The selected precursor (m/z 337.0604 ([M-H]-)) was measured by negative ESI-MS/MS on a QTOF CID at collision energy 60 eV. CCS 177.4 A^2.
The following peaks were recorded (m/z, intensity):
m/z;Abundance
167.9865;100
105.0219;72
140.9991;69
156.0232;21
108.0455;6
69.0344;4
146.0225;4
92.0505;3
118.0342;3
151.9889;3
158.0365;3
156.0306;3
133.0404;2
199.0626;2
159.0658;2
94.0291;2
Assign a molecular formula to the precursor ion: C15H14ClN2O5-. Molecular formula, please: C15H15ClN2O5. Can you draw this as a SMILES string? COc1cc(NC(=O)Cc2c(C)noc2C)c(Cl)cc1C(=O)O.
